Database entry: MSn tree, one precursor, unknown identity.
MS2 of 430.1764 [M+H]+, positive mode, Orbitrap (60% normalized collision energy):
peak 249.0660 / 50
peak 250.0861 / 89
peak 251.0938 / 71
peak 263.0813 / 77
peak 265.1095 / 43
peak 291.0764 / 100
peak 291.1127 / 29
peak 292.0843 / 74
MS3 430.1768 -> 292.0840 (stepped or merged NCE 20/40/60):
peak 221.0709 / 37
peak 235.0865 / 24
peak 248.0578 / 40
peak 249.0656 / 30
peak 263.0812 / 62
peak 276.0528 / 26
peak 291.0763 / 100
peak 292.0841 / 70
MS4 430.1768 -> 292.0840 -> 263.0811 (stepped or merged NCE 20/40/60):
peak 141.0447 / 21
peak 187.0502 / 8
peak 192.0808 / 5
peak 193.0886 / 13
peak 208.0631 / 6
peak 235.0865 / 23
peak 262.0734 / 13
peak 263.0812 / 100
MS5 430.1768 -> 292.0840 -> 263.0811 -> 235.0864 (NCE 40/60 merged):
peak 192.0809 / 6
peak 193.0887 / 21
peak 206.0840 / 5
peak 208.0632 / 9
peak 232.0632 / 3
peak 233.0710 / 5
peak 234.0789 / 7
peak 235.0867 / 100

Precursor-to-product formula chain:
C25H24N3O4+ -(C8H12NO)-> C17H12N2O3+ -(CHO)-> C16H11N2O2+ -(CO)-> C15H11N2O+
- MolecularFormula: C25H23N3O4
- Which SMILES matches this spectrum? COc1ccc(-c2cc(C(=O)NN=C(C)c3ccc(C)o3)c3ccccc3n2)c(OC)c1
